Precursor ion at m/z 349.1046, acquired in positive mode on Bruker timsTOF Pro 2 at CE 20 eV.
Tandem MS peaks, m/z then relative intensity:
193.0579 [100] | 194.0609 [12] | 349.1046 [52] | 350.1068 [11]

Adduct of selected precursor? [M+H]+. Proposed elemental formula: C15H14F2N6S. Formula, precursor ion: C15H15F2N6S+. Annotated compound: 5-({[1-(2,4-difluorophenyl)-1H-pyrazol-3-yl]methyl}sulfanyl)-4-(prop-2-en-1-yl)-4H-1,2,4-triazol-3-amine. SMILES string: C=CCn1c(N)nnc1SCc1ccn(-c2ccc(F)cc2F)n1.
